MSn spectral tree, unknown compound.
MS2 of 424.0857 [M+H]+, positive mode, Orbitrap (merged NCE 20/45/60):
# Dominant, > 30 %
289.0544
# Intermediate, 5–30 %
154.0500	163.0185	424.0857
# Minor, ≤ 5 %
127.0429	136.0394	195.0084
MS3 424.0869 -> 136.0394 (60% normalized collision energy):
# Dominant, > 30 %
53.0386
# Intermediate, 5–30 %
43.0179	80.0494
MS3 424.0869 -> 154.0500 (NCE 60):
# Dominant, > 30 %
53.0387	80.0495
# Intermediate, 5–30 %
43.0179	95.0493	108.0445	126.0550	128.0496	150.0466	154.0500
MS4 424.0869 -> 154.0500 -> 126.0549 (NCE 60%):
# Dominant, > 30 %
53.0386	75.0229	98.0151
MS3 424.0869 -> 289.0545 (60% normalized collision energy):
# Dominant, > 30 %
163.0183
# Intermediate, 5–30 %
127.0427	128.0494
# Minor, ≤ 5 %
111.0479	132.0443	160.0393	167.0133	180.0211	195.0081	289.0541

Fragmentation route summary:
C22H16ClFN3O3+ -(C15H10ClFN2O)-> C7H6NO2+
C22H16ClFN3O3+ -(C7H5NO2)-> C15H11ClFN2O+
1. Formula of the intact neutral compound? C22H15ClFN3O3
2. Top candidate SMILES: c1(C)ccc(C(=O)Nc2ccc(Oc3ccnc4cc(Cl)ccc34)c(F)c2)c(=O)[nH]1
